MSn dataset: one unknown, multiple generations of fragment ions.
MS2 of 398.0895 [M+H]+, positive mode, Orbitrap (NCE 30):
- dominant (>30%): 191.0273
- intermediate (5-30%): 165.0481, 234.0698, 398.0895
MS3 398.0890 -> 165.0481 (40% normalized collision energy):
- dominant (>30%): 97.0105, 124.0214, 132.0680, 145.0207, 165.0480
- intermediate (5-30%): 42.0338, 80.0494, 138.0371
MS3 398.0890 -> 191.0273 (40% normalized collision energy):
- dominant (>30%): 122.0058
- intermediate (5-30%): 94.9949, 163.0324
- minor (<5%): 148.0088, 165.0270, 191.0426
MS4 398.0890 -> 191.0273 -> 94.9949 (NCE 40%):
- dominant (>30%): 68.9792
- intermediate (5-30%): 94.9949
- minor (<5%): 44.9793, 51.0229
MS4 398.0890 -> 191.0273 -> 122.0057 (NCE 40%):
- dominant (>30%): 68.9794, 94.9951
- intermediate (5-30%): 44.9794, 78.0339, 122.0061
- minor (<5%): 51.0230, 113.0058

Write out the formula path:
C16H15F3N5O2S+ -(C8H6F3N3O2)-> C8H9N2S+
C16H15F3N5O2S+ -(C7H8F3N3O)-> C9H7N2OS+
MolecularFormula: C16H14F3N5O2S. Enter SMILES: FC(F)(F)c1ccc(=O)n(CCNC(=O)c2cc(-c3cccs3)nn2C)n1.
